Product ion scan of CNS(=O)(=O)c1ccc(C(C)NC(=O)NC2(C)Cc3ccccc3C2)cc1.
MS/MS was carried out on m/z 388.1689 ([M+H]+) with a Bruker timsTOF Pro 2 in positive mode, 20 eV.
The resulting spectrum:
strong (>30%): 198.059 258.092 388.170
medium (5-30%): 131.086 241.065
weak (<5%): 134.097 167.017 191.119 227.049
CCS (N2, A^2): 192.5
